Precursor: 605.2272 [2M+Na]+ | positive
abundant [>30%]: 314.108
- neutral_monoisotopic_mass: 291.1183
- Neutral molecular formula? C15H15F2N3O
- Major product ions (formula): 314.108 C15H15F2N3NaO+
- Compound: N-cyclopropyl-N-[(2,6-difluorophenyl)methyl]-1-methyl-1H-pyrazole-4-carboxamide
- Any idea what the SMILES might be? Cn1cc(C(=O)N(Cc2c(F)cccc2F)C2CC2)cn1
- MS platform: Bruker timsTOF Pro 2
- Energy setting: 40 eV
- CCS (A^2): 233.4
